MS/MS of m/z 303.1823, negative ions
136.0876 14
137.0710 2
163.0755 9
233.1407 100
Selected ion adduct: [M-H]-
Provide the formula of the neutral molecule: C16H24N4O2
Write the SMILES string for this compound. CC(C)C(=O)N1CCCC1C(=O)Nc1cnn2c1CCCC2
Instrument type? Bruker timsTOF Pro 2
Which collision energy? 40 eV
CCS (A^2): 178.6
